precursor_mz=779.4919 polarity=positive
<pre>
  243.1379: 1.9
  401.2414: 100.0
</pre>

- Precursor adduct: [2M+Na]+
- what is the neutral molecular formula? C21H34N2O4
- Fragment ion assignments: 401.2414 C21H34N2NaO4+
- Determine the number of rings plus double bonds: 6
- Does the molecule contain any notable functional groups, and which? amide, piperidine, pyrrolidine
- Proposed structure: O=C(COC1CCCC1)N1CC2CCCN(C(=O)COC3CCCC3)C2C1
- Instrument: Bruker timsTOF Pro 2
- CE: 60 eV
- CCS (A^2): 276.0
